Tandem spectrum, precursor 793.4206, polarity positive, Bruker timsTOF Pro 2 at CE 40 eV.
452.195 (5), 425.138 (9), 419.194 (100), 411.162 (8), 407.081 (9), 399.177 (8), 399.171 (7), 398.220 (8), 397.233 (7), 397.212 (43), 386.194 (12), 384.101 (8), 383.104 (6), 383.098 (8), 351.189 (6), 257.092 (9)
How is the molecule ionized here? [2M+H]+
Composition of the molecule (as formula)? C23H28N2O4
Which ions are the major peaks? 397.212 C23H29N2O4+, 257.092 C14H13N2O3+
2D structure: CCOC1CC(NC(=O)c2cccc(NC(=O)c3ccco3)c2)C12CCCCC2
